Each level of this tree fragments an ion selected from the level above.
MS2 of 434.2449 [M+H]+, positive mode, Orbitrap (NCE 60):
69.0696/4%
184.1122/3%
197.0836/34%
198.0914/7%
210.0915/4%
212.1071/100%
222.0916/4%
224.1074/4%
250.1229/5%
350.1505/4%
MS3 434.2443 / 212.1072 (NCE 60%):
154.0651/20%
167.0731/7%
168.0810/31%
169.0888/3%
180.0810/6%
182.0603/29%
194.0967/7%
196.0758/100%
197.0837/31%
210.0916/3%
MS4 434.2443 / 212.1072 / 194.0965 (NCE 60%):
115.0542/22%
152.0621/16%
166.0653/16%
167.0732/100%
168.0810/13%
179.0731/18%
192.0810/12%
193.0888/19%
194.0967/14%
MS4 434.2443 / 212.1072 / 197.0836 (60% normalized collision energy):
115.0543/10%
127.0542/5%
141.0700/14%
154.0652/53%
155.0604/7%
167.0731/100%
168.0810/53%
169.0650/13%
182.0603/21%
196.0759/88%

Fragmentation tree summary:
C26H32N3O3+, minus C12H18N2O2 gives C14H14NO+, minus H2O gives C14H12N+
C26H32N3O3+, minus C12H18N2O2 gives C14H14NO+, minus CH3 gives C13H11NO+
{"formula": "C26H31N3O3", "name": "Asperversiamide F", "smiles": "C=CC(C)(C)c1[nH]c2cc3c(cc2c1CC1NC(=O)C2CCCN2C1=O)C=CC(C)(C)O3"}
